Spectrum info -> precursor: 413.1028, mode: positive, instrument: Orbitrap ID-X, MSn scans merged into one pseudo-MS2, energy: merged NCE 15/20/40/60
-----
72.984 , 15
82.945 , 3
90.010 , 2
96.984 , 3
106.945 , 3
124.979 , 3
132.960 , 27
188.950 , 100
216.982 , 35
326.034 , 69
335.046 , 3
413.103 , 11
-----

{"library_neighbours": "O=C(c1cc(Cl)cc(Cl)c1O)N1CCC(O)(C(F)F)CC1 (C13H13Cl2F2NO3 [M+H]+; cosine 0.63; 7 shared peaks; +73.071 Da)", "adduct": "[M+H]+", "formula": "C19H22Cl2N2O4", "neutral_losses": "C4H9NO (morpholine) to 326.034", "groups": "amide, tertiary amine, benzene ring, morpholine, furan, aryl chloride", "smiles": "CCOc1c(Cl)cc(C(=O)NCC(c2ccco2)N2CCOCC2)cc1Cl"}
